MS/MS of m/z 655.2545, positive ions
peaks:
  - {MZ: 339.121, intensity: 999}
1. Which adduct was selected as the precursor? [2M+Na]+
2. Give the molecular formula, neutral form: C19H16N4O
3. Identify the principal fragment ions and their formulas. 339.121 C19H16N4NaO+
4. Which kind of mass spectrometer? Bruker timsTOF Pro 2
5. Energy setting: 60 eV
6. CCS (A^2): 255.4
